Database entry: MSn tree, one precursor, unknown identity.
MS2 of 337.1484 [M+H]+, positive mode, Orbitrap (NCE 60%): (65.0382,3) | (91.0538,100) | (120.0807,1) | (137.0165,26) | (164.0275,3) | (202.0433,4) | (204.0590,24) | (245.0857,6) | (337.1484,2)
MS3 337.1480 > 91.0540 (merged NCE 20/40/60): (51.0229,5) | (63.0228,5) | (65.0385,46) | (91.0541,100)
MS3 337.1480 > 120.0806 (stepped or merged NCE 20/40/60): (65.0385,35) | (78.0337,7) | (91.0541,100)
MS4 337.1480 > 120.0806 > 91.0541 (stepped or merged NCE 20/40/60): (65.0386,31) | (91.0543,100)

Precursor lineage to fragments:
C19H21N4S+ -(C12H14N4S)-> C7H7+
C19H21N4S+ -(C11H11N3S)-> C8H10N+ -(CH3N)-> C7H7+
{"formula": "C19H20N4S", "smiles": "c1ccc(CN2CC3CN(c4nc5cnccc5s4)CC3C2)cc1"}
